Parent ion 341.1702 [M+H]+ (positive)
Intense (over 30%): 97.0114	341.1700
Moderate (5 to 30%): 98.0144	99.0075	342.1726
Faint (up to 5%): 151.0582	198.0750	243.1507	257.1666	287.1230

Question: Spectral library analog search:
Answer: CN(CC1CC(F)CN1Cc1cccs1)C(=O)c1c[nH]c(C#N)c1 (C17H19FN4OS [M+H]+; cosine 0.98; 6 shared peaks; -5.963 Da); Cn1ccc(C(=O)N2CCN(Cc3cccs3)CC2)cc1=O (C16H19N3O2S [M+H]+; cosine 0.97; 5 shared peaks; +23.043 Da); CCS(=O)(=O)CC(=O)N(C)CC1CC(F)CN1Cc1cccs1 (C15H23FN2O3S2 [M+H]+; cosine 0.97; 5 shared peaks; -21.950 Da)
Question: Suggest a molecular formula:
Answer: C17H25FN2O2S
Question: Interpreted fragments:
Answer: 287.1230 C13H20FN2O2S+
Question: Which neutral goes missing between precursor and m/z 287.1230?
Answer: C4H6
Question: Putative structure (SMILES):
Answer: CC(OCC1CC1)C(=O)NCC1CC(F)CN1Cc1cccs1
Question: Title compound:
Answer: 2-(cyclopropylmethoxy)-N-{[(2S,4S)-4-fluoro-1-[(thiophen-2-yl)methyl]pyrrolidin-2-yl]methyl}propanamide
Question: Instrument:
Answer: Bruker timsTOF Pro 2
Question: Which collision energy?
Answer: stepped 20/40/60 eV
Question: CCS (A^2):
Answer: 180.6
